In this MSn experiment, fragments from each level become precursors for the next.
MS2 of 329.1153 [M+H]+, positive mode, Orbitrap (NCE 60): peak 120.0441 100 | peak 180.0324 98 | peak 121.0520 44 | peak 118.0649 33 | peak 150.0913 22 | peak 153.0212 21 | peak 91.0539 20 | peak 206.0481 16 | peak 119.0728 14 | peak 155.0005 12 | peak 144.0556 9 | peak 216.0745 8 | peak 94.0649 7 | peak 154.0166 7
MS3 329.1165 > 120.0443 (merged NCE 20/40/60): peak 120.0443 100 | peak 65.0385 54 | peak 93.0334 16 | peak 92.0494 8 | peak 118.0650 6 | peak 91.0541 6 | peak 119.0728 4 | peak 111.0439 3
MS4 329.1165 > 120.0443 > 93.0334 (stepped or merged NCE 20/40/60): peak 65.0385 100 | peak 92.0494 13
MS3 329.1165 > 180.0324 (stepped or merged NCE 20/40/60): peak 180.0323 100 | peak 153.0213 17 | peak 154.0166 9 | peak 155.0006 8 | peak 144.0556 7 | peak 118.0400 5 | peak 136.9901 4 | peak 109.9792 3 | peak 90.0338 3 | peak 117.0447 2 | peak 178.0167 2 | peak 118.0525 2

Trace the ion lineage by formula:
C17H18ClN4O+ -(C10H12ClN3)-> C7H6NO+ -(CHN)-> C6H5O+
C17H18ClN4O+ -(C9H11NO)-> C8H7ClN3+
Write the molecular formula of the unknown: C17H17ClN4O
Structure, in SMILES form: COc1ccccc1N1CCN(c2ncc(C#N)cc2Cl)CC1
